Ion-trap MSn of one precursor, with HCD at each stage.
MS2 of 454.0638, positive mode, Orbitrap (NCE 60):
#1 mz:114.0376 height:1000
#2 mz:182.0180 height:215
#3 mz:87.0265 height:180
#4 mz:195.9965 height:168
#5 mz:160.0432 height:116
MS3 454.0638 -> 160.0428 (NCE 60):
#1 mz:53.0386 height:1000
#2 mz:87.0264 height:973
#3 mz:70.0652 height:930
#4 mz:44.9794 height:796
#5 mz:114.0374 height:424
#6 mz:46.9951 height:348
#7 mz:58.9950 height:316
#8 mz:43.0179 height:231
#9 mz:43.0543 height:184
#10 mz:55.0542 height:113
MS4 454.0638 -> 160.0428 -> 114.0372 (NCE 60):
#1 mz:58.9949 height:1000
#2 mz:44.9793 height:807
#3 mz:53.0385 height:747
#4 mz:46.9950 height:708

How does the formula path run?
C19H18ClFN3O5S+ -(C13H8ClFN2O3)-> C6H10NO2S+ -(CH2O2)-> C5H8NS+
{"adduct": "[M+H]+", "formula": "C19H17ClFN3O5S", "class": "Amino acids, peptides, and analogues", "smiles": "C1(C(=O)O)N2C(=O)C(NC(=O)c3c(-c4c(F)cccc4Cl)noc3C)C2SC1(C)C", "name": "Flucloxacillin"}
